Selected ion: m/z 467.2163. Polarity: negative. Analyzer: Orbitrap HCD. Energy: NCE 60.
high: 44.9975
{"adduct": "[M+HCOO]-", "candidate_formulas": "C23H29F3N2O2 (0.0 ppm), C21H26N8O2 (+0.5 ppm), C21H40ClO2PS (+1.4 ppm), C20H30N4O6 (+3.7 ppm), C18H32F2N4O3S (+4.2 ppm); 49 CHNOPSFCl formulas within 5 ppm", "formula": "C21H26N8O2", "smiles": "CCc1nnc2ccc(N3CC4CN(C(=O)Cn5cnc(C)c(C)c5=O)CC4C3)nn12"}
